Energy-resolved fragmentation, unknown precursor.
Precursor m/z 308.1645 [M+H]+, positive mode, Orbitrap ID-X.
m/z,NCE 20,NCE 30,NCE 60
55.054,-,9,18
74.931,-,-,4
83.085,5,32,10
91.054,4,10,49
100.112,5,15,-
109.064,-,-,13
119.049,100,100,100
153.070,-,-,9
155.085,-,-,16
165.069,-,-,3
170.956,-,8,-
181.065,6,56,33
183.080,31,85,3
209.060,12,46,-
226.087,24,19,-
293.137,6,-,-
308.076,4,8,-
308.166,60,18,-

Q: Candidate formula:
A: C20H21NO2
Q: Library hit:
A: N-cyclohexyl-2-naphtho[2,1-b]furan-1-ylacetamide
Q: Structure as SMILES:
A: O=C(Cc1coc2ccc3ccccc3c12)NC1CCCCC1
